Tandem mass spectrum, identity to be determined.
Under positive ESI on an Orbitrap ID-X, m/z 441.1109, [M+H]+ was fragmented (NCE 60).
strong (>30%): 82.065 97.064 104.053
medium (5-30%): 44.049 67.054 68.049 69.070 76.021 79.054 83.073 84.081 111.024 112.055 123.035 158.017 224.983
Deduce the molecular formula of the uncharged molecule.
C17H23F3N2O4S2
Identify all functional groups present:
tertiary amine, sulfonamide, thioether, benzene ring, trifluoromethyl
Give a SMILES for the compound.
O=S(=O)(NCC1(N2CCSCC2)CCOCC1)c1ccccc1OC(F)(F)F
